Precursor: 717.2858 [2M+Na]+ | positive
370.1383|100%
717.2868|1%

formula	C17H21N3O5
instrument	Bruker timsTOF Pro 2
collision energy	20 eV
ccs	243.6
